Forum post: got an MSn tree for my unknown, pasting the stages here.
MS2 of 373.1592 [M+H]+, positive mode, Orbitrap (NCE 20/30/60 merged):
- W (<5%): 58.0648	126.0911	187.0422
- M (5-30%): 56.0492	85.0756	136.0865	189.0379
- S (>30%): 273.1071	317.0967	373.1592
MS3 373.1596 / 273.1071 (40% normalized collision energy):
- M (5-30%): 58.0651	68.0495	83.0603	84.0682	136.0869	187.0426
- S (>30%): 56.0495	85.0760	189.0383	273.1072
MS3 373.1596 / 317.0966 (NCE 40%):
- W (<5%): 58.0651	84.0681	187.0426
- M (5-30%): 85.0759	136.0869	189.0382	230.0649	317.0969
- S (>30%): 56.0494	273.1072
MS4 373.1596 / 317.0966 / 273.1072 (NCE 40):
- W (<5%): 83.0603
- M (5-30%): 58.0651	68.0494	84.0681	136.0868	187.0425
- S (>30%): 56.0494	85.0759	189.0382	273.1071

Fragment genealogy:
C15H20F3N6O2+, minus C5H8O2 gives C10H12F3N6+
C15H20F3N6O2+, minus C4H8 gives C11H12F3N6O2+, minus CO2 gives C10H12F3N6+
Formula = C15H19F3N6O2
Name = tert-butyl 4-[3-(trifluoromethyl)-[1,2,4]triazolo[4,3-b]pyridazin-6-yl]piperazine-1-carboxylate
Smiles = CC(C)(C)OC(=O)N1CCN(c2ccc3nnc(C(F)(F)F)n3n2)CC1
